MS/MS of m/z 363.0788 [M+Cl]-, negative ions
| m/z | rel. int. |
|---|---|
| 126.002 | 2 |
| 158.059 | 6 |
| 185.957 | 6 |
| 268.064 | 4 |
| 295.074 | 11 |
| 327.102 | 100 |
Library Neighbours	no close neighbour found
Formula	C17H17ClN4O
Fragments	327.102 C17H16ClN4O-; 295.074 C16H12ClN4-; 268.064 C15H11ClN3-; 158.059 C8H6N4-
Neutral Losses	ClH (hydrogen chloride) to 327.102
Rdbe	11
Smiles	COC(C)(CNc1ncnc2cnccc12)c1cccc(Cl)c1
Instrument	Orbitrap ID-X
Collision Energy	stepped or merged NCE 15/20/60
